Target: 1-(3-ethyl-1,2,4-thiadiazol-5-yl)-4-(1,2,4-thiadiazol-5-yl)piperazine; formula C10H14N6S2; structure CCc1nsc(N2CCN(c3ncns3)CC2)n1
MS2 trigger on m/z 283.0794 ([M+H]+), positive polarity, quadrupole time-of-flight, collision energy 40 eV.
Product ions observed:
154.044 100 C6H8N3S+
128.028 89 C4H6N3S+
101.017 76 C3H5N2S+
127.033 71 C5H7N2S+
88.022 57
143.969 49
172.000 47
196.066 45
156.059 44 C6H10N3S+
168.047 31 C6H8N4S+
137.083 24
100.022 23
169.054 23 C6H9N4S+
155.042 22
74.006 20
115.033 20 C4H7N2S+
Collision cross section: 164.0
